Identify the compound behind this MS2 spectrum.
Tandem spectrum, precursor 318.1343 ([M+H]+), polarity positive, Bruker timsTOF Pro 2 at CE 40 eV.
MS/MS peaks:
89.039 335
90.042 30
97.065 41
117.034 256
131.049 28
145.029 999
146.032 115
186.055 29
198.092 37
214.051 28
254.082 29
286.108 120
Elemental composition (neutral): C17H19NO5
Any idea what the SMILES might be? COCC1CC(OC)CN1C(=O)c1cc2ccccc2c(=O)o1
Compound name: 3-[(2S,4S)-4-methoxy-2-(methoxymethyl)pyrrolidine-1-carbonyl]-1H-isochromen-1-one
